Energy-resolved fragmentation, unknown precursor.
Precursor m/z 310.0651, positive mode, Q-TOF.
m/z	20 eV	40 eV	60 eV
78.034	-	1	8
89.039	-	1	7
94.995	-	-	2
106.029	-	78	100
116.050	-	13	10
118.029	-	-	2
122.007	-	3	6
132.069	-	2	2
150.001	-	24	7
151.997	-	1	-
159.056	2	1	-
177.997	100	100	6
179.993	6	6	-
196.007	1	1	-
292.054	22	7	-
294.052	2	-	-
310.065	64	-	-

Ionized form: [M+H]+. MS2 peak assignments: 292.054 C16H10N3OS+; 177.997 C8H4NO2S+; 150.001 C7H4NOS+; 116.050 C8H6N+. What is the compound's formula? C16H11N3O2S. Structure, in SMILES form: O=C(Nc1cccc2[nH]ccc12)c1csc(-c2ccco2)n1.
